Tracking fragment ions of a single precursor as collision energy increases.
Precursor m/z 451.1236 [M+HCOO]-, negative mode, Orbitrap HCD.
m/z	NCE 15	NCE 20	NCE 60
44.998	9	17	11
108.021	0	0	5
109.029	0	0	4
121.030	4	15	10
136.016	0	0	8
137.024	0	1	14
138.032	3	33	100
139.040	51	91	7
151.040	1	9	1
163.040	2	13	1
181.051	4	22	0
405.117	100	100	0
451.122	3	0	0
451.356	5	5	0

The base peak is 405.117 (C20H21O9-) when the collision energy is low and 138.032 (C7H6O3-) when it is high.
Empirical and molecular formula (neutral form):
C20H22O9
Which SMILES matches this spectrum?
O=C(OCC1OC(Oc2ccc(O)cc2CO)C(O)C(O)C1O)c1ccccc1
Compound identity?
Nigracin
